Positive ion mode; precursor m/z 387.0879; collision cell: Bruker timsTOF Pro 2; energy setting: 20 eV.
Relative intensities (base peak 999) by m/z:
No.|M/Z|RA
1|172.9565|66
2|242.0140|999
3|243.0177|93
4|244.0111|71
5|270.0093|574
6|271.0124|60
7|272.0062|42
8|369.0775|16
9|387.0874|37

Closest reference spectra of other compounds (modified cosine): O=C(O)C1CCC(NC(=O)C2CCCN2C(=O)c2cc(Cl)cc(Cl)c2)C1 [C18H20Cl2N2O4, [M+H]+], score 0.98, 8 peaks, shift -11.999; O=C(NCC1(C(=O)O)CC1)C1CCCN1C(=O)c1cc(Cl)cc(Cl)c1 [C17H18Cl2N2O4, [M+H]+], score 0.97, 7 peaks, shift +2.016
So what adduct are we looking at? [M+H]+
Formulas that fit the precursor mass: C17H20Cl2N2O4 (+1.6 ppm), C14H24FO5PS2 (+5.0 ppm), C12H22ClF3O6S (+7.4 ppm), C12H22F4O5S2 (-10.0 ppm); 190 CHNOPSFCl formulas within 10 ppm
Candidate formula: C17H20Cl2N2O4
Groups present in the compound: carboxylic acid, amide, benzene ring, pyrrolidine, aryl chloride
Assigned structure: CC(CCC(=O)O)NC(=O)C1CCCN1C(=O)c1cc(Cl)cc(Cl)c1
